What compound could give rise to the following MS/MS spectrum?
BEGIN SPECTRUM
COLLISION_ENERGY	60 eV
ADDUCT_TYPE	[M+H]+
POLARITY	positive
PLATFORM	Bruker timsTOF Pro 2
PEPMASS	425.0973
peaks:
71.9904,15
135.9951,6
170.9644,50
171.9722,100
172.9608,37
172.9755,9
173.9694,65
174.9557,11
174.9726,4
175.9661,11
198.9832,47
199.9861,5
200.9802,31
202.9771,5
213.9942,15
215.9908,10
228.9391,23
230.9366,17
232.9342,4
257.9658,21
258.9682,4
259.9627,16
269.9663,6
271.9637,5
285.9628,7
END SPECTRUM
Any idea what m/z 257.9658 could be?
C9H6Cl2N3S+
Which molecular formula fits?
C19H22Cl2N4OS
Calc. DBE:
10
Propose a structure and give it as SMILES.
O=C(CSc1nnc(-c2ccc(Cl)cc2Cl)n1C1CCCCC1)NC1CC1
Title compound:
2-{[4-cyclohexyl-5-(2,4-dichlorophenyl)-4H-1,2,4-triazol-3-yl]sulfanyl}-N-cyclopropylacetamide
